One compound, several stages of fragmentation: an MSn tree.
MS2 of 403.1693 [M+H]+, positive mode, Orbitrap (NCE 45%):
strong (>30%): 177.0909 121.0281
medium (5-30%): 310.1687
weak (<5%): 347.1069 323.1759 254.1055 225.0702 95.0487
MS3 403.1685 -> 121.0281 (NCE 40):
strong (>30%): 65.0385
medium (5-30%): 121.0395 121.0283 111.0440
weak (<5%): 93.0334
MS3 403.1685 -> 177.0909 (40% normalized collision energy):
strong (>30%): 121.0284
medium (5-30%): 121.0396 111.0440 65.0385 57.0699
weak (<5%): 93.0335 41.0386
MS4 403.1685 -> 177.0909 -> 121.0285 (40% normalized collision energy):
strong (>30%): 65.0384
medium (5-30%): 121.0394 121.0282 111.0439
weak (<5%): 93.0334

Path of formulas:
C21H27N2O4S+ -(C14H22N2O2S)-> C7H5O2+
C21H27N2O4S+ -(C10H14N2O2S)-> C11H13O2+ -(C4H8)-> C7H5O2+
Question: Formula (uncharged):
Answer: C21H26N2O4S
Question: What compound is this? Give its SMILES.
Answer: CCCCOc1ccc(C(=O)Nc2ccc(N3CCCCS3(=O)=O)cc2)cc1
